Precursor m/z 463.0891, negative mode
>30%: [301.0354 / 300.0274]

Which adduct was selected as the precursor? [M-H]-. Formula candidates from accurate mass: C24H18F5O2P (-0.2 ppm), C20H18F2N4O5S (-0.5 ppm), C21H20O12 (+1.9 ppm); 202 CHNOPSFCl formulas within 5 ppm. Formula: C21H20O12. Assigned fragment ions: 301.0354 C15H9O7-, 300.0274 C15H8O7-. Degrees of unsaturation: 12. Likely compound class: Flavonoids. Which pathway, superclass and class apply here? Shikimates and Phenylpropanoids; Flavonoids. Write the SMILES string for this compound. O=c1cc(-c2ccc(O)c(O)c2)oc2cc(OC3OC(CO)C(O)C(O)C3O)c(O)c(O)c12. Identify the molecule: 6-Hydroxyluteolin 7-glucoside. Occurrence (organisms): Globularia alypum, Salvia rosmarinus, among others. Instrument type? Orbitrap ID-X. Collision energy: NCE 45.
